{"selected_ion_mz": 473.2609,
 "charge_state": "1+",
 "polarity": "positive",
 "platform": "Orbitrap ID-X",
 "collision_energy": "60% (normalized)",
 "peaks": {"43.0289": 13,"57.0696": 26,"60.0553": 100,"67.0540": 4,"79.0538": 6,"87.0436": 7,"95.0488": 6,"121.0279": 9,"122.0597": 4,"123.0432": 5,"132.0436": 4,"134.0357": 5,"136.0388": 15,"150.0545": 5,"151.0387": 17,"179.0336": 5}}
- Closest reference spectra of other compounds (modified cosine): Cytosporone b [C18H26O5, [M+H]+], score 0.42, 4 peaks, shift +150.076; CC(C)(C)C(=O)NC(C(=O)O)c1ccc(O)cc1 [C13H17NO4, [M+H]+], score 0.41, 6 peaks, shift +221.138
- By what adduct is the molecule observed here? [M+H]+
- Formula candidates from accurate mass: C18H36F3N6O3P (-0.5 ppm), C21H36N4O8 (+0.7 ppm), C22H43ClF2N2S2 (+2.5 ppm); 74 CHNOPSFCl formulas within 5 ppm
- So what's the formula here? C21H36N4O8
- Best-matching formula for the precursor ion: C21H37N4O8+
- Which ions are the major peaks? 151.0387 C8H7O3+; 60.0553 CH6N3+; 57.0696 C4H9+
- What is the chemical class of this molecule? Fatty acid esters
- What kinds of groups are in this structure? carboxylic acid, ester, amide, alcohol, methoxy, guanidine
- Which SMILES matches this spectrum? CCCCCCCC(=O)OCC(O)C(OC)C1OC(C(=O)O)=CC(N=C(N)N)C1NC(C)=O
- Name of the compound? Laninamivir octanoate
